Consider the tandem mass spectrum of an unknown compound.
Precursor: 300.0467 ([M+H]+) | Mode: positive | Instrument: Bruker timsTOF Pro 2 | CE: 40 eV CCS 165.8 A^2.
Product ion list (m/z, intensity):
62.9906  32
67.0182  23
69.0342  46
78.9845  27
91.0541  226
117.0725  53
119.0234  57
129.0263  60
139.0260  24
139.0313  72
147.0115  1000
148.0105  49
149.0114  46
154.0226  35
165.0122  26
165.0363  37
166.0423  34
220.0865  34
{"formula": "C13H14ClNO3S", "smiles": "CS(=O)(=O)C1(C(=O)N2Cc3ccc(Cl)cc3C2)CC1"}
